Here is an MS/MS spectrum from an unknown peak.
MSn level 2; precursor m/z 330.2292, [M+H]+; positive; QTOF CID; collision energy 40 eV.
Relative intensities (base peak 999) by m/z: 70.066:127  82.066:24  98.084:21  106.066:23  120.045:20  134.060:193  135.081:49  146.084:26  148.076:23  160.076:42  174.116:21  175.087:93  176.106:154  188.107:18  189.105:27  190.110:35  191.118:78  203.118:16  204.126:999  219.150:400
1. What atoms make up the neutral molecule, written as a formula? C18H27N5O
2. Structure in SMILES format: C1CN(c2ccccc2OCC)CCN1Cc1nnc(CC)n1C
